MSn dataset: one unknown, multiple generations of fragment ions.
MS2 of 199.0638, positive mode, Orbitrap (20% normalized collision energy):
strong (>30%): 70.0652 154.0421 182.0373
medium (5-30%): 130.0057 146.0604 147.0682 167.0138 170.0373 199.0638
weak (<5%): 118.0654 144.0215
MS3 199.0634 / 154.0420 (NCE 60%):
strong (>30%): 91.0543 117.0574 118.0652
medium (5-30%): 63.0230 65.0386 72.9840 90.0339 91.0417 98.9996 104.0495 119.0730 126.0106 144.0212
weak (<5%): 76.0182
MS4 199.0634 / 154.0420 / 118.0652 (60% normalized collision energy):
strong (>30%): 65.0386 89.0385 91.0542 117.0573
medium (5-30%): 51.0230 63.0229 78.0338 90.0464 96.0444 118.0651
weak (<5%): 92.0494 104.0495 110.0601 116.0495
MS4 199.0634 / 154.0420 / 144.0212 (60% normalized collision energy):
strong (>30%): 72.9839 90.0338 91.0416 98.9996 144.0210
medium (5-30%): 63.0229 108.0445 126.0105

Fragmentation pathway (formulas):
C9H12ClN2O+, minus CH3NO gives C8H9ClN+, minus ClH gives C8H8N+
- Precursor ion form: [M+H]+
- what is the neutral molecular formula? C9H11ClN2O
- Give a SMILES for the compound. Clc1ccc(OCC2CCN2)cn1
- Can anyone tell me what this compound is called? Tebanicline
